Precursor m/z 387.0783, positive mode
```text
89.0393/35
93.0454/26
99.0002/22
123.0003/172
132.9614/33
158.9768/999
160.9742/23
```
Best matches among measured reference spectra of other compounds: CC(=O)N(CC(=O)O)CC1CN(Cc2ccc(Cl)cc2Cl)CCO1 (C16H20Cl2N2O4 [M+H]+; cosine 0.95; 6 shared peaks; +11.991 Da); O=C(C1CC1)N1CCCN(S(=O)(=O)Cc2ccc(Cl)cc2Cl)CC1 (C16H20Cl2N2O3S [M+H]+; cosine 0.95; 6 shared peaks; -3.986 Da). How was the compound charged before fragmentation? [M+H]+. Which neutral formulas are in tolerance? C13H13F2N6O4P (+1.6 ppm), C19H16Cl2N4O (+2.3 ppm), C17H17F2O6P (-5.3 ppm); 201 CHNOPSFCl formulas within 10 ppm. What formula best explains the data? C19H16Cl2N4O. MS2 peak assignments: 158.9768 C7H5Cl2+, 123.0003 C7H4Cl+, 89.0393 C7H5+. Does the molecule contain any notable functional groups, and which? amide; benzene ring; pyridine; aryl chloride. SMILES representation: Cc1cnc(C(=O)N(Cc2ccc(Cl)c(Cl)c2)Cc2ccccn2)cn1. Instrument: Bruker timsTOF Pro 2. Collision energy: 60 eV. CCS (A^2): 183.6.
